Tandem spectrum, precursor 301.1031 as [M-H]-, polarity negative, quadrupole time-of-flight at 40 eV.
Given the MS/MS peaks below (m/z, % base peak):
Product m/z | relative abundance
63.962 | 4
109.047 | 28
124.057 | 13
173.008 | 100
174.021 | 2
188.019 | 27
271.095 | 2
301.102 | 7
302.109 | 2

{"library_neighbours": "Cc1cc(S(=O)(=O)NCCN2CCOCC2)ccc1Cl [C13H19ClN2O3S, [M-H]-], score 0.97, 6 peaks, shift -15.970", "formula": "C13H19FN2O3S", "fragments": "188.019 C7H7FNO2S-; 173.008 C7H6FO2S-; 109.047 C7H6F-; 63.962 O2S-", "smiles": "Cc1cc(S(=O)(=O)NCCN2CCOCC2)ccc1F"}
